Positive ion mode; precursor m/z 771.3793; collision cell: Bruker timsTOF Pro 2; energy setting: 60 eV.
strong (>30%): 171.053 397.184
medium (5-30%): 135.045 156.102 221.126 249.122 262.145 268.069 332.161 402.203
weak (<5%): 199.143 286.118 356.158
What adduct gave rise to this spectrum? [2M+Na]+. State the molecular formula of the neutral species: C19H26N4O4. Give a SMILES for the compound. COc1ccccc1-c1noc(C(C)NC(=O)N2CCC(C(C)O)CC2)n1.
